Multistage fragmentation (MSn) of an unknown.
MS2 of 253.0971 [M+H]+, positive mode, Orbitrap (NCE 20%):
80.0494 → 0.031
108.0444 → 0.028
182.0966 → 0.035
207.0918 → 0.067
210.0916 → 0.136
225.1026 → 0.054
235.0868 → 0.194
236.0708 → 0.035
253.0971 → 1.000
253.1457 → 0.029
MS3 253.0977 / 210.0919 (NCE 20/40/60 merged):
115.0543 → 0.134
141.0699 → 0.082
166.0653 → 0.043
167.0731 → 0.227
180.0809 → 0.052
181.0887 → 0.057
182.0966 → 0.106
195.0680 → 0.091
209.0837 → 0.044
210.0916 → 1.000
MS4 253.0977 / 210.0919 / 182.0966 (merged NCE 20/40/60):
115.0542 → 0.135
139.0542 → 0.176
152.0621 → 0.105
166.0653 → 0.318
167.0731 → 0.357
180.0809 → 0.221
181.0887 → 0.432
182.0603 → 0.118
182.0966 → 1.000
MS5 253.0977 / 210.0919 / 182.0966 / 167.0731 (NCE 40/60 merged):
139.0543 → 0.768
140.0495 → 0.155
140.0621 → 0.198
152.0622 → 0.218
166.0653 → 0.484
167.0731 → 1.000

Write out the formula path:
C15H13N2O2+, minus CHNO gives C14H12NO+, minus CO gives C13H12N+, minus CH3 gives C12H9N+
Question: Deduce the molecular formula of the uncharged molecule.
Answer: C15H12N2O2
Question: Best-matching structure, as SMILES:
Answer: Cn1cccc1C=C1C(=O)NC(=O)c2ccccc21
